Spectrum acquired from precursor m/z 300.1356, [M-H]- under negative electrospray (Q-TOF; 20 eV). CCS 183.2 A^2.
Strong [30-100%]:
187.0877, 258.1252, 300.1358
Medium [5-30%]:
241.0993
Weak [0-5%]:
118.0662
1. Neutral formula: C16H19N3O3
2. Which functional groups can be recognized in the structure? amide, benzene ring
3. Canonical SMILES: CC(=O)NCCC(=O)Nc1ccc(-c2nc(C)c(C)o2)cc1
